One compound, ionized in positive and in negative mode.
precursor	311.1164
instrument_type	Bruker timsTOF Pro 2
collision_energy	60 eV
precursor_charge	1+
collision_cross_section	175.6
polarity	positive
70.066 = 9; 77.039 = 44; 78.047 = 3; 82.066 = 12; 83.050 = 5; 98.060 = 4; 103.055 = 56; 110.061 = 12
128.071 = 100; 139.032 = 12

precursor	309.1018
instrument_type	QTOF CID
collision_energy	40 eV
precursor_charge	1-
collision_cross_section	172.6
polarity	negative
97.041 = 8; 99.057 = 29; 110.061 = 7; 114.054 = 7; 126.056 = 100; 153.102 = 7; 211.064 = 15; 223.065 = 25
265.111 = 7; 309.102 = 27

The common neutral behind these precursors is 310.1091 from 311.1164 as [M+H]+; 310.1091 from 309.1018 as [M-H]-.
Formula	C15H19ClN2O3
Fragments	from the [M+H]+ precursor, 128.071 C6H10NO2+; 110.061 C6H8NO+; 103.055 C8H7+; 82.066 C5H8N+; 77.039 C6H5+
Name	1-({[1-(2-chlorophenyl)ethyl]carbamoyl}methyl)pyrrolidine-3-carboxylic acid
Smiles	C1(C(=O)O)CCN(CC(=O)NC(C)c2ccccc2Cl)C1
